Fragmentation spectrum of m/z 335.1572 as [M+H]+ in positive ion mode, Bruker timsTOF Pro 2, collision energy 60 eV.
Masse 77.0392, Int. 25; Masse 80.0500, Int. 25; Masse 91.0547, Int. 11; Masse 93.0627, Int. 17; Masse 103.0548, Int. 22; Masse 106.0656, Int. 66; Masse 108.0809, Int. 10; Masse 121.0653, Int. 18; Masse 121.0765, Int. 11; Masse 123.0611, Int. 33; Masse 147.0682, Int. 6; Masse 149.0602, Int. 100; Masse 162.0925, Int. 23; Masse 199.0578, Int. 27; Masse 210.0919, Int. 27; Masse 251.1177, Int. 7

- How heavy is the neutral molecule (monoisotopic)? 334.1493
- Candidate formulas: C18H20F2N2O2 (+1.9 ppm), C13H20F6N2O (+5.8 ppm), C12H23ClN6O3 (-6.3 ppm), C16H28FO2PS (-9.7 ppm); 51 CHNOPSFCl formulas within 10 ppm
- Anyone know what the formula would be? C18H20F2N2O2
- Major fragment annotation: 199.0578 C10H9F2O2+, 149.0602 C9H9O2+, 121.0765 C7H9N2+, 121.0653 C8H9O+, 106.0656 C7H8N+, 103.0548 C8H7+, 91.0547 C7H7+, 80.0500 C5H6N+
- Structure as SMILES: Cc1cc(C(=O)N(C)C(C)c2cccnc2)cc(C)c1OC(F)F
